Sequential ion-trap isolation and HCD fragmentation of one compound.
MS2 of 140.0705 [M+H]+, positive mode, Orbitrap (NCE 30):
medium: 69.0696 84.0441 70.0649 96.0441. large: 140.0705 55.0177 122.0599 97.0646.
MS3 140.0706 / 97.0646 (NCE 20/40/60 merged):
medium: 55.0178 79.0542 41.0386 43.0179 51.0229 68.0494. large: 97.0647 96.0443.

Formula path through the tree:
C7H10NO2+, minus CHNO gives C6H9O+
Q: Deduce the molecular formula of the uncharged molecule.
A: C7H9NO2
Q: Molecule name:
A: Rolziracetam
Q: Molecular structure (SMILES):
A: O=C1CCC2CCC(=O)N12
